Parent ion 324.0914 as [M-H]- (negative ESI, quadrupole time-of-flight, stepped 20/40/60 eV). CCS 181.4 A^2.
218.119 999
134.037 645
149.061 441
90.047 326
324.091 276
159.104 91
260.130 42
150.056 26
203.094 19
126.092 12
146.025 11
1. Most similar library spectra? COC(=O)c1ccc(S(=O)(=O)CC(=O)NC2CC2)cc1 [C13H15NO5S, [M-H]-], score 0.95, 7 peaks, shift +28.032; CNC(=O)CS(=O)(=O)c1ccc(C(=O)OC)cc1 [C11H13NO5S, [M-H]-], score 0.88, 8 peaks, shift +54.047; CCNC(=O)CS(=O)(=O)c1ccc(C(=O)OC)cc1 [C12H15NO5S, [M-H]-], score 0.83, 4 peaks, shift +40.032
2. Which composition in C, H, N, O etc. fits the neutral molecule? C15H19NO5S
3. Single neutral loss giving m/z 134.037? C7H12NO3S
4. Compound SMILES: COC(=O)c1ccc(S(=O)(=O)CC(=O)NC2CCCC2)cc1
